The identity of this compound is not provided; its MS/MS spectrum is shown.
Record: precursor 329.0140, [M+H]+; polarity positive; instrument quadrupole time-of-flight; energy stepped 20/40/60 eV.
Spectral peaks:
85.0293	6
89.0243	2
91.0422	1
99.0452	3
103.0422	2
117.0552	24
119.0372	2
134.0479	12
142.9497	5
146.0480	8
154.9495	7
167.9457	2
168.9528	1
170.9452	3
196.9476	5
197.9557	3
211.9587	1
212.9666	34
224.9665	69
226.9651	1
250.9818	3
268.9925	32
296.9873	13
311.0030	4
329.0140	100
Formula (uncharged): C12H13BrN2O4. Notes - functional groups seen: ester, alcohol, methoxy, benzene ring, aryl bromide. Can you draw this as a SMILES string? COC(=O)C(O)CCNc1nc2cc(Br)ccc2o1.
